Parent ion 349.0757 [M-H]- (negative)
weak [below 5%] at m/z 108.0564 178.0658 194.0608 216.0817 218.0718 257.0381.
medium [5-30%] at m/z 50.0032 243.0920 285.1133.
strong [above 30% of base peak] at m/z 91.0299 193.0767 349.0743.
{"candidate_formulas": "C10H15F5N4O2S (-1.7 ppm), C18H14N4O2S (-2.2 ppm), C10H16ClFN8OS (-3.0 ppm), C11H14N10S2 (-4.2 ppm), C11H19N4O5PS (+4.6 ppm); 59 CHNOPSFCl formulas within 5 ppm", "formula": "C18H14N4O2S", "fragments": "257.0381 C13H9N2O2S-, 108.0564 C5H6N3-, 91.0299 C5H3N2-", "smiles": "N#Cc1ccc(-c2ccc(S(=O)(=O)Nc3cccc(N)n3)cc2)cc1", "instrument": "Orbitrap ID-X", "collision_energy": "merged NCE 20/30/60"}
